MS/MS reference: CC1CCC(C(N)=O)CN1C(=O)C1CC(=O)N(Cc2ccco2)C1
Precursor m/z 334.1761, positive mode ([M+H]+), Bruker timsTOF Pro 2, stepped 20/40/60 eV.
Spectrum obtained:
Strong, over 30% at m/z 81.035 [C5H5O+]	237.124 [C12H17N2O3+]	266.151 [C13H20N3O3+].
Medium, 5 to 30% at m/z 81.071 [C6H9+]	109.066 [C7H9O+]	112.040 [C5H6NO2+]	126.092 [C7H12NO+]	143.118 [C7H15N2O+]	192.103 [C11H14NO2+]	225.124 [C11H17N2O3+]	334.177 [C17H24N3O4+].
Weak, up to 5% at m/z 79.055 [C6H7+]	98.097 [C6H12N+]	124.040 [C6H6NO2+]	125.108 [C7H13N2+]	220.097 [C12H14NO3+]	249.124 [C13H17N2O3+].
Collision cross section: 177.9
